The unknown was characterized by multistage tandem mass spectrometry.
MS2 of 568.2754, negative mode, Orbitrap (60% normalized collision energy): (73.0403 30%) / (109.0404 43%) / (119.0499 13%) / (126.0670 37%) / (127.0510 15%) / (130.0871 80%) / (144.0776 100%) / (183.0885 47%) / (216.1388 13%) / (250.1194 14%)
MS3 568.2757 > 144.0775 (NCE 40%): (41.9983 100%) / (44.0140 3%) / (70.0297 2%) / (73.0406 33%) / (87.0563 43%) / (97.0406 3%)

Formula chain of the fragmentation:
C29H38N5O7- -(C24H28N2O5)-> C5H10N3O2-
Which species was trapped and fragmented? [M-H]-
From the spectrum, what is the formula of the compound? C29H39N5O7
Can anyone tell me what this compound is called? DADLE
Please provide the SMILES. CC(C)CC(NC(=O)C(Cc1ccccc1)NC(=O)CNC(=O)C(C)NC(=O)C(N)Cc1ccc(O)cc1)C(=O)O
